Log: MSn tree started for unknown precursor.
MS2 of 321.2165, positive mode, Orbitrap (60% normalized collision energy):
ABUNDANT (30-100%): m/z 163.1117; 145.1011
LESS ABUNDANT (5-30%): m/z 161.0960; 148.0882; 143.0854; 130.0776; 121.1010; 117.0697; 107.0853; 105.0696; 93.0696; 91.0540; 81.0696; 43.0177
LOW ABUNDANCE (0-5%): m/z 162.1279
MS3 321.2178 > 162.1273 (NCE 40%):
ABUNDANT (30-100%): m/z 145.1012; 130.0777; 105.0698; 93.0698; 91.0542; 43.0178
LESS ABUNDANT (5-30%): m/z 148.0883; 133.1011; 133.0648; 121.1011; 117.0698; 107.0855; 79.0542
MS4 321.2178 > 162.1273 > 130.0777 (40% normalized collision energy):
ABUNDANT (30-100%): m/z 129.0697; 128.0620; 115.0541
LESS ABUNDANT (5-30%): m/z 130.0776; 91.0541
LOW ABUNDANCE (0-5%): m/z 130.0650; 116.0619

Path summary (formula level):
C18H29N2O3+ -(C7H13NO3)-> C11H16N+ -(CH6N)-> C10H10+
- What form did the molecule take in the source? [M+H]+
- From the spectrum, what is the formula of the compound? C18H28N2O3
- In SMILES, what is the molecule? Cc1cc2c(o1)CC(C)(C)CC2NC(=O)NC1CCC(O)CC1
